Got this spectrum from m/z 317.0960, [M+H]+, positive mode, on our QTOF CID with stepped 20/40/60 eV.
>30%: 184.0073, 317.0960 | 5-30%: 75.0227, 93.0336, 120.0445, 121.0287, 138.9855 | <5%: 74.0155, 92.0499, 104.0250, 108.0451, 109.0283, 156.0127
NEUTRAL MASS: 316.0882
FRAGMENTS: 184.0073 C7H6NO3S+; 156.0127 C6H6NO2S+; 138.9855 C6H3O2S+; 120.0445 C7H6NO+; 92.0499 C6H6N+; 75.0227 C6H3+; 74.0155 C6H2+
FORMULA: C16H16N2O3S
RDBE: 10
GROUPS: amide, sulfonamide, benzene ring
NAME: 4-(3-methyl-2,3-dihydro-1H-indole-1-carbonyl)benzene-1-sulfonamide
SMILES: c1cc(S(N)(=O)=O)ccc1C(=O)N1CC(C)c2ccccc21
